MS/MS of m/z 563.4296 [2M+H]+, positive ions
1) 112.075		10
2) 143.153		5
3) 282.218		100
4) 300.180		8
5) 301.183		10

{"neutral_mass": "281.2103", "formula": "C15H27N3O2", "fragments": "282.218 C15H28N3O2+; 143.153 C8H19N2+; 112.075 C6H10NO+", "rdbe": "4", "smiles": "CC(C)CN1CCN(C(=O)C2CC(C)CC(=O)N2)CC1", "instrument": "Bruker timsTOF Pro 2", "collision_energy": "stepped 20/40/60 eV", "ccs": "247.1"}
